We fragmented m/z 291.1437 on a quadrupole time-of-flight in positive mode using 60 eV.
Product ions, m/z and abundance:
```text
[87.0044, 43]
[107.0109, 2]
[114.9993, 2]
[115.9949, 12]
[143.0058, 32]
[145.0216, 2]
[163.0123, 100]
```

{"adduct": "[M+H]+", "formula": "C12H17F3N4O", "smiles": "c1(C(F)(F)F)c(C(=O)N2CCNCC2)cnn1C(C)C"}
